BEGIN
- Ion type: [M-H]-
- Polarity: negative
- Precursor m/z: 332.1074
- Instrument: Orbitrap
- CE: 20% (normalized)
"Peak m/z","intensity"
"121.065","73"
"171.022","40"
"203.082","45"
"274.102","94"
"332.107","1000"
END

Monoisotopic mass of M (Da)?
333.1147
To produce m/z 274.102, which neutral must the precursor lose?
C2H2O2
Elemental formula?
C16H19N3O3S
Sum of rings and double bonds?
9
Predicted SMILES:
Cc1cccc(C)c1OCC(=O)Nc1nnc(C2CCCO2)s1
